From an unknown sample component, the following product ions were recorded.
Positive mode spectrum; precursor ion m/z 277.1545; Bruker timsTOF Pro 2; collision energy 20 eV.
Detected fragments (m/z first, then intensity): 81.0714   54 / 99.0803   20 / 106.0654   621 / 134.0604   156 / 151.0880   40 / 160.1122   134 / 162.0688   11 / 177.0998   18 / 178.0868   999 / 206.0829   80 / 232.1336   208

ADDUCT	[M+H]+
FORMULA	C15H20N2O3
SMILES	CC(OCC1CC1)C(=O)NC(C(N)=O)c1ccccc1
